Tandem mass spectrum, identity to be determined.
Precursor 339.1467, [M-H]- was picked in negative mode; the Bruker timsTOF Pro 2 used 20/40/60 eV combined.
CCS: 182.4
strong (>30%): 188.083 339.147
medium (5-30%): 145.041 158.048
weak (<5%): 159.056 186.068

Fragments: 188.083 C10H10N3O-, 158.048 C9H6N2O-, 145.041 C8H5N2O-
Formula: C18H20N4O3
Smiles: CN(Cc1nc2ccccc2c(=O)[nH]1)C(=O)C1CC(=O)N(C2CC2)C1
